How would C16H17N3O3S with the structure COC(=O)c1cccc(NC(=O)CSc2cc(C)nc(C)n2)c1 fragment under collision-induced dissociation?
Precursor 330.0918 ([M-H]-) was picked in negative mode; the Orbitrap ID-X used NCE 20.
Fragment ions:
peak_mz intensity
122.0719 3
123.0556 5
139.0329 14
153.0484 24
167.0166 12
179.0267 2
207.0112 14
256.1083 100
330.0912 23
